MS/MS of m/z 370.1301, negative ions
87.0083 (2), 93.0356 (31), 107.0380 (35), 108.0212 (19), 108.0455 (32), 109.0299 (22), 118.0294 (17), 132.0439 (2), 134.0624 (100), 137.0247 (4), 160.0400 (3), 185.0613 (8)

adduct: [M-H]-
candidate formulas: C20H21NO6 (+1.3 ppm), C18H23F2NO3S (+1.9 ppm), C16H25F4NS2 (+2.5 ppm), C13H23F6NO2S (+5.4 ppm), C9H22F4N5O4P (+7.6 ppm); 82 CHNOPSFCl formulas within 10 ppm
formula: C20H21NO6
fragments: 185.0613 C12H9O2-; 134.0624 C8H8NO-; 118.0294 C7H4NO-; 109.0299 C6H5O2-; 108.0455 C6H6NO-; 108.0212 C6H4O2-; 107.0380 C6H5NO-; 93.0356 C6H5O-
smiles: CCOc1ccccc1Oc1ccccc1C(=O)N1CCOC(C(=O)O)C1
instrument: Bruker timsTOF Pro 2
collision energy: 60 eV
ccs: 187.2
